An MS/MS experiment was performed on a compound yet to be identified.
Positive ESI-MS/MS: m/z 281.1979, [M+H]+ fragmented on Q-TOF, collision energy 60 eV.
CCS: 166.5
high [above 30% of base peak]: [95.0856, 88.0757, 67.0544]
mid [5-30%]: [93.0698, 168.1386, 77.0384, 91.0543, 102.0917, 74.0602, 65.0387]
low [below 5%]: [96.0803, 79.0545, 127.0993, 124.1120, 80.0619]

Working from [M+H]+: M = 281.1979 - 1.0073 = 280.1906 Da.
Accurate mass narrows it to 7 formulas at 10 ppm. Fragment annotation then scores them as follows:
C11H25FN4O3 -1.6 ppm, 23%
C14H24N4O2 +2.5 ppm, 100%
C12H29N2O3P -3.4 ppm, 23%
C13H29ClN2O2 -4.0 ppm, 22%
C9H25ClN8 +5.5 ppm, 22%
Selected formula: C14H24N4O2 (error +2.5 ppm, RDBE 5).
Interpreting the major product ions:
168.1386 C10H18NO+, loss of C4H7N3O
102.0917 C5H12NO+, loss of C9H13N3O
95.0856 C7H11+, loss of C7H14N4O2
93.0698 C7H9+, loss of C7H16N4O2
91.0543 C7H7+, loss of C7H18N4O2
88.0757 C4H10NO+, loss of C10H15N3O
67.0544 C5H7+, loss of C9H18N4O2
Suggested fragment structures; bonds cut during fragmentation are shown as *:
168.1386 *CN(CCO)C1CC2CCC1C2
95.0856 *C1CC2CCC1C2
93.0698 *C1CC2CCC1C2
67.0544 *C1CCC(*)C1
Record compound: 2-({bicyclo[2.2.1]heptan-2-yl}({[3-(dimethylamino)-1,2,4-oxadiazol-5-yl]methyl})amino)ethan-1-ol [C14H24N4O2] CN(C)c1noc(CN(CCO)C2CC3CCC2C3)n1
